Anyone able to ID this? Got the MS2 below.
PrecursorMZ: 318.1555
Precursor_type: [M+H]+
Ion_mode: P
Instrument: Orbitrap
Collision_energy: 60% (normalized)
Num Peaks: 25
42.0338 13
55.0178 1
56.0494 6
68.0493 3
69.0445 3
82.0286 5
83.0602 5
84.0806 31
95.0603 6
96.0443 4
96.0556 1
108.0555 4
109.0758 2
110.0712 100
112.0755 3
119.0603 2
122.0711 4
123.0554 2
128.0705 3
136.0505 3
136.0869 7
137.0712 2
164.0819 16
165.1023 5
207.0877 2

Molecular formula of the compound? C15H19N5O3
What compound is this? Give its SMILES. Cn1cc(N2CCC(N3C(=O)C4CCCCN4C3=O)C2=O)cn1
